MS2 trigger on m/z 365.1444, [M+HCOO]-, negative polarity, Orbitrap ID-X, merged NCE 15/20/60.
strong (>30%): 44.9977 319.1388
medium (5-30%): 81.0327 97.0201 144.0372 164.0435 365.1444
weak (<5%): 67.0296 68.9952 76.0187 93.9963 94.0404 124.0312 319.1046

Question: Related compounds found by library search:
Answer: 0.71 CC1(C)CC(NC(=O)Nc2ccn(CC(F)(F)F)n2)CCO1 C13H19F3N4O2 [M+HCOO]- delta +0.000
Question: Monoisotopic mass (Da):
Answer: 320.1460
Question: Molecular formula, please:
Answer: C13H19F3N4O2
Question: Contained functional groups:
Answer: urea; pyrazole; trifluoromethyl
Question: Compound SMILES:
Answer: N(C(=O)Nc1cnn(CC(F)(F)F)c1)C1CCOC(C)(C)C1
